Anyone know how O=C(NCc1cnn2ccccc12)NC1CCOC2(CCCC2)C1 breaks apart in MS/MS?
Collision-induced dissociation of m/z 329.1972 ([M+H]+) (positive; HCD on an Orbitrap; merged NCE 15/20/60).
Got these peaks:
strong (>30%): 119.060 131.060
medium (5-30%): 104.049 110.060
weak (<5%): 156.138 191.092
